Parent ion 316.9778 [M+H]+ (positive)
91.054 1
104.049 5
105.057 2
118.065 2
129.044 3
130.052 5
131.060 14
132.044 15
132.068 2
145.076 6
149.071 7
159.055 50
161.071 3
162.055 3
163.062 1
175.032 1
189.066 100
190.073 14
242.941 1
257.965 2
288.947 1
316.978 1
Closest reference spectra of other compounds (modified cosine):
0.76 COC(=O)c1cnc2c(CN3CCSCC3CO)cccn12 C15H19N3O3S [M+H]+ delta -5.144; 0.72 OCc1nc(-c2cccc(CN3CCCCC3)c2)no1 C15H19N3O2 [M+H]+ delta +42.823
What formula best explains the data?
C10H9IN2O2
Key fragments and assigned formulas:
190.073 C10H10N2O2+; 189.066 C10H9N2O2+; 159.055 C9H7N2O+; 149.071 C8H9N2O+; 145.076 C9H9N2+; 131.060 C8H7N2+; 130.052 C8H6N2+; 129.044 C8H5N2+
What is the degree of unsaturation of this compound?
7
Best-matching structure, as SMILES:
COC(=O)c1ccc2c(I)n(C)nc2c1
Instrument:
Orbitrap ID-X
Collision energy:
60% (normalized)
